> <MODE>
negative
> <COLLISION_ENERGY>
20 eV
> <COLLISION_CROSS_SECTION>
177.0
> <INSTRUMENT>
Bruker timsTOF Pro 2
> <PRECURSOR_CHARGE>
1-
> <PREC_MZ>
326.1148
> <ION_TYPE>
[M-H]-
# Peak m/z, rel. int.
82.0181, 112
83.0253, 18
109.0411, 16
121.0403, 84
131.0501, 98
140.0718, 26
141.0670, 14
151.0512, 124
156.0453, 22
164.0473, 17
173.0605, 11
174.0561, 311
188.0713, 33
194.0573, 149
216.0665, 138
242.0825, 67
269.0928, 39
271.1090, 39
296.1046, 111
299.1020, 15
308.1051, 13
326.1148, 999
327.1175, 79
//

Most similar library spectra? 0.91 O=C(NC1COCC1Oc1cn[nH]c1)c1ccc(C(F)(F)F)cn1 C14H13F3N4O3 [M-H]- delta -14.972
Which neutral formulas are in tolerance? C17H17N3O4 (+0.5 ppm), C17H23ClFNS (-0.9 ppm), C14H18FN3O5 (-3.0 ppm), C20H19ClFN (+9.4 ppm); 53 CHNOPSFCl formulas within 10 ppm
MolecularFormula: C17H17N3O4
What's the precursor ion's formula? C17H16N3O4-
Which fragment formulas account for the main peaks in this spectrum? 216.0665 C12H10NO3-; 194.0573 C8H8N3O3-; 174.0561 C10H8NO2-
IHD? 11
Which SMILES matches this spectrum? Cc1oc2ccccc2c1C(=O)NC1COCC1Oc1cn[nH]c1
